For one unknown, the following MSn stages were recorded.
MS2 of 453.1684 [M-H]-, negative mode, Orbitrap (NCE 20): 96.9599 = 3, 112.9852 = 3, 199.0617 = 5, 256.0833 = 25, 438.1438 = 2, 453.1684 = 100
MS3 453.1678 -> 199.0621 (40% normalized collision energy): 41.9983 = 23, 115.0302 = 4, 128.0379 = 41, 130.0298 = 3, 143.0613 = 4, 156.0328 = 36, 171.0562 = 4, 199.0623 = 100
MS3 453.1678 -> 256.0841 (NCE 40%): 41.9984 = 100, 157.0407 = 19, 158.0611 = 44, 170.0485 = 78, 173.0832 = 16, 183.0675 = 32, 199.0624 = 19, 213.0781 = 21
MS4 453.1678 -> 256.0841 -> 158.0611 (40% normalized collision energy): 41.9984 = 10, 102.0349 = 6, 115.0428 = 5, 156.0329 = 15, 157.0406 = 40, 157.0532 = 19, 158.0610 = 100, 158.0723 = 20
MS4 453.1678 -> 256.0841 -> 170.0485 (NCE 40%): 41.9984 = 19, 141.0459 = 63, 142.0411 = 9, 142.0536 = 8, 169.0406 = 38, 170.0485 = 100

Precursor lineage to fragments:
C25H21N6O3- -(C15H14N2O2)-> C10H7N4O-
C25H21N6O3- -(C13H11NO)-> C12H10N5O2- -(C2H4N3O)-> C10H6N2O-
Q: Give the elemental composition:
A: C25H22N6O3
Q: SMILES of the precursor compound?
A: Cc1nc(-c2ccc(NC(=O)CN3C(=O)NC(C)(c4ccc5ccccc5c4)C3=O)cc2)n[nH]1
